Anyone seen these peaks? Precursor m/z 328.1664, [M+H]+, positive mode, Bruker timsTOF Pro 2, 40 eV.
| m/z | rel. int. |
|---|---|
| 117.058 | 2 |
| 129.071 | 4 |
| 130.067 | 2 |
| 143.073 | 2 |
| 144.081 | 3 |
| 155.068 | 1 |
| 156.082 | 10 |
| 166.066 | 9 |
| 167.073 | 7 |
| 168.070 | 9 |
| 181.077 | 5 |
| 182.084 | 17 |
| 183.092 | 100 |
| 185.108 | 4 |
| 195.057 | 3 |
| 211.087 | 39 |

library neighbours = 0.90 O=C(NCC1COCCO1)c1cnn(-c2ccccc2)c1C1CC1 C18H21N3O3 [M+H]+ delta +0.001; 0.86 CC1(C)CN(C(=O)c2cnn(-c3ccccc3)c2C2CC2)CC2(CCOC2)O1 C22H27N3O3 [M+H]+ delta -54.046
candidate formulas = C15H28ClF2NS (-2.4 ppm), C18H21N3O3 (+2.5 ppm), C10H25N5O5S (+4.5 ppm); 36 CHNOPSFCl formulas within 10 ppm
formula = C18H21N3O3
fragments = 211.087 C13H11N2O+, 183.092 C12H11N2+, 182.084 C12H10N2+
smiles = O=C(NCC1CCOCO1)c1cnn(-c2ccccc2)c1C1CC1
